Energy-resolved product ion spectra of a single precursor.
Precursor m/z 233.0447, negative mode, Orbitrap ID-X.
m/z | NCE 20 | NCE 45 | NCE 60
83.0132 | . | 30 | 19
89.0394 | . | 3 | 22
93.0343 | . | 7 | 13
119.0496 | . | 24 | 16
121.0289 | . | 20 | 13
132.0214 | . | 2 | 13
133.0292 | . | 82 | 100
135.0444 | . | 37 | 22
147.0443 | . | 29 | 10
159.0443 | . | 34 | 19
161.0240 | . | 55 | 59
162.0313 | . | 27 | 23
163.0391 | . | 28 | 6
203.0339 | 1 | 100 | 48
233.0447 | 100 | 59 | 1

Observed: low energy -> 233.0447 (C12H9O5-) base peak; high energy -> 133.0292 (C8H5O2-) base peak.
- Ion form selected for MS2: [M-H]-
- Assigned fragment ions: 203.0339 C11H7O4-, 163.0391 C9H7O3-, 162.0313 C9H6O3-, 161.0240 C9H5O3-, 159.0443 C10H7O2-, 147.0443 C9H7O2-, 135.0444 C8H7O2-, 133.0292 C8H5O2-
- Anyone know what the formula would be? C12H10O5
- To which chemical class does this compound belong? Coumarins and derivatives / Hydroxycoumarins
- SMILES: CC(=O)c1cc2c(CO)cc(O)cc2oc1=O
- Title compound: Armillarisin A
